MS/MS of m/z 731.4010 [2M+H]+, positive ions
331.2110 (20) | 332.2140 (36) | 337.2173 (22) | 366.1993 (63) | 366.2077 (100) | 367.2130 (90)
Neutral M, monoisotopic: 365.1964
Formula: C19H23N7O
The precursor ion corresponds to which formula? C38H47N14O2+
Which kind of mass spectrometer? Bruker timsTOF Pro 2
CE: 40 eV
Collision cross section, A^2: 243.8
